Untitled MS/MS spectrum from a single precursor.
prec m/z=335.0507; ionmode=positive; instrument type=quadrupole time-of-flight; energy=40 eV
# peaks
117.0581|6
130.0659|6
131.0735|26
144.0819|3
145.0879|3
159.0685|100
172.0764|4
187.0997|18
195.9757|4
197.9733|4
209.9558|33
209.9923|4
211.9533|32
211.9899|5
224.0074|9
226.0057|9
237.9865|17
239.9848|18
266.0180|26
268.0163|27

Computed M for [M+H]+: 335.0507 - 1.0073 = 334.0434
Allowing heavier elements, C14H15BrN4O fits at +1.5 ppm (RDBE 9).
Main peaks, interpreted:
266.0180 C12H13BrNO+, loss of C2H3N3
237.9865 C10H9BrNO+, loss of C4H7N3
224.0074 C10H11BrN+, loss of C4H5N3O
209.9558 C8H5BrNO+, loss of C6H11N3
187.0997 C10H11N4+, loss of C4H5BrO
159.0685 C8H7N4+, loss of C6H9BrO
131.0735 C9H9N+, loss of C5H7BrN3O
Answer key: 1-(6-bromo-1,2,3,4-tetrahydroquinolin-1-yl)-3-(1H-1,2,4-triazol-1-yl)propan-1-one (C14H15BrN4O); SMILES O=C(CCn1cncn1)N1CCCc2cc(Br)ccc21
